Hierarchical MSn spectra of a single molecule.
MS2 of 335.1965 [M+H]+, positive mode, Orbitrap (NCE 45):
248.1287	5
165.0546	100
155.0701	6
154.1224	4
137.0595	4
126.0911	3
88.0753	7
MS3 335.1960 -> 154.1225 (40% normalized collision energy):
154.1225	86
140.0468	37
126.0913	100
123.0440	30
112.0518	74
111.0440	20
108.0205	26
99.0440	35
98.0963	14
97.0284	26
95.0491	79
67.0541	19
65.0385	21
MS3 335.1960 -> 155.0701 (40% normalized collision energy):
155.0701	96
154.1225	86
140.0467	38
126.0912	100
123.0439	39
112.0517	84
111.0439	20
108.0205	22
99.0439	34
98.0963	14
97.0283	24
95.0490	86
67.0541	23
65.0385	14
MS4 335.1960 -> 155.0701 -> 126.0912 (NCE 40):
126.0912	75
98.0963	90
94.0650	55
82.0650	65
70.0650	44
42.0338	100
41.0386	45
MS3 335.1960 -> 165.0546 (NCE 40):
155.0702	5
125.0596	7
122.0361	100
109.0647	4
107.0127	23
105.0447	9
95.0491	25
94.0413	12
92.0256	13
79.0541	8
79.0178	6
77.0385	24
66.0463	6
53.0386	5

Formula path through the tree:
C18H27N2O4+ -(C9H11NO3)-> C9H16NO+
C18H27N2O4+ -(C9H18N2O)-> C9H9O3+
Question: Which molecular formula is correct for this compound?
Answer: C18H26N2O4
Question: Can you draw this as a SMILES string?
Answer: C1CCC1(CNC(=O)c1cc(OC)cc(OC)c1)N1CCOCC1
